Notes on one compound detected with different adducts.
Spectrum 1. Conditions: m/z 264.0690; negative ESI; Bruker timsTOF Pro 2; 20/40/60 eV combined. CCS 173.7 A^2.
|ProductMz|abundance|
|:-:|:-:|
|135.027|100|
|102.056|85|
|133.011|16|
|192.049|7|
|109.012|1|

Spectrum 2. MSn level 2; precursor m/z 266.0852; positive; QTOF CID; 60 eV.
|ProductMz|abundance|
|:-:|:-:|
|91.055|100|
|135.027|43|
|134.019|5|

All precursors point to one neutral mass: 265.0763 from 264.0690 as [M-H]-, 265.0779 from 266.0852 as [M+H]+.
What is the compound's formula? C13H15NO3S. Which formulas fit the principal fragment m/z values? from the [M-H]- precursor, 192.049 C10H10NOS-; 135.027 C8H7S-; 133.011 C8H5S-; 102.056 C4H8NO2-. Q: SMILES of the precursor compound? CN(CCC(=O)O)C(=O)C1CSc2ccccc21.
